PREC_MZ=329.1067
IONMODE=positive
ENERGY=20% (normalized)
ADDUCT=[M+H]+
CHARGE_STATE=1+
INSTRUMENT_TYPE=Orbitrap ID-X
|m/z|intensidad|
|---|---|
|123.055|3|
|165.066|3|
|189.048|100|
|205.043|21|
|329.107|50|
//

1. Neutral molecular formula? C16H16N4O2S
2. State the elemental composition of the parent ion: C16H17N4O2S+
3. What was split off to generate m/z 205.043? C6H8N2O
4. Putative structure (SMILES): CCn1nccc1C(=O)OC1CN(c2nc3ccccc3s2)C1
